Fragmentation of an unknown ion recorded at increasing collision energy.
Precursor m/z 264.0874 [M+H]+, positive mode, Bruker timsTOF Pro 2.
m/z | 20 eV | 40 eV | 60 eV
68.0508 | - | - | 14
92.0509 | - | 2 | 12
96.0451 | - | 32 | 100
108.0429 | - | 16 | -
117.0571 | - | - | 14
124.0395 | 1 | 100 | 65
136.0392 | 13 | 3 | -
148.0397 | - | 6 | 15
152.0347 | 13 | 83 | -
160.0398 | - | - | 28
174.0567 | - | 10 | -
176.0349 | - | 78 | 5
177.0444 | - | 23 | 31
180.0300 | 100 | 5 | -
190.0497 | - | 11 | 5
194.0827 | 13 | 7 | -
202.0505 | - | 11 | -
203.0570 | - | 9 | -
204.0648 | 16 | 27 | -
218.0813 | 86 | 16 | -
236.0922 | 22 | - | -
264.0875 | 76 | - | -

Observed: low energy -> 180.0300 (C8H6NO4+) base peak; high energy -> 96.0451 (C5H6NO+) base peak.
fragments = 236.0922 C12H14NO4+, 218.0813 C12H12NO3+, 204.0648 C11H10NO3+, 202.0505 C11H8NO3+, 194.0827 C10H12NO3+, 190.0497 C10H8NO3+, 180.0300 C8H6NO4+, 177.0444 C9H7NO3+
formula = C13H13NO5
smiles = CC1(C)CC(=O)N(c2ccc(C(=O)O)c(O)c2)C1=O
